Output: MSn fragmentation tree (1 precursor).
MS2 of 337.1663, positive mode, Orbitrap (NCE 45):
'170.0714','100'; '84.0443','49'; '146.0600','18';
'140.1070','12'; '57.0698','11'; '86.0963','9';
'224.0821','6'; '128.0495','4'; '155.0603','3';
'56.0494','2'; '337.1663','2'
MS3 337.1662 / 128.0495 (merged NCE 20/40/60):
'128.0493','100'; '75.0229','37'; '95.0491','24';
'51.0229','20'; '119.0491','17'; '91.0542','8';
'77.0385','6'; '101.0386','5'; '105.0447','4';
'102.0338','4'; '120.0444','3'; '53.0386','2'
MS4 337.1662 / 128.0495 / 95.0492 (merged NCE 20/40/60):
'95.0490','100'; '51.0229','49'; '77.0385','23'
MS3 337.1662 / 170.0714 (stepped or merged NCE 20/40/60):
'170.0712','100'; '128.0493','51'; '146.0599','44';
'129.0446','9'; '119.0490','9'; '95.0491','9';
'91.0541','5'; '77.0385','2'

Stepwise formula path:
C19H21N4O2+, minus C10H15N3O2 gives C9H6N+
C19H21N4O2+, minus C9H13NO2 gives C10H8N3+
Precursor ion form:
[M+H]+
Based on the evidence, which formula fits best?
C19H20N4O2
Any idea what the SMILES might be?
C1(c2nc(-c3nccc4ccccc34)no2)CC(=O)N(CC(C)C)C1
